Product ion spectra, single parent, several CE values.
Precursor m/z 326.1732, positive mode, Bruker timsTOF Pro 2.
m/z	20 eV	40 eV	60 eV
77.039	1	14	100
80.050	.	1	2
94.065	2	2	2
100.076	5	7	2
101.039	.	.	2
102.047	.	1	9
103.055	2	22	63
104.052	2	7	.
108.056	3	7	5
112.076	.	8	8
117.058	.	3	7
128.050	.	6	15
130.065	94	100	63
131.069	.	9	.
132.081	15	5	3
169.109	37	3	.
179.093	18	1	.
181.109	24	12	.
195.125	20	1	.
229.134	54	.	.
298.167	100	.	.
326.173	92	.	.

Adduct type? [M+H]+. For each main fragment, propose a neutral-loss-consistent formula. 181.109 C8H13N4O+; 179.093 C8H11N4O+; 169.109 C7H13N4O+; 77.039 C6H5+. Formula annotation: C16H19N7O. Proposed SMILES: c1ccc(-n2cc(CN3CCOC(Cn4cncn4)C3)nn2)cc1.
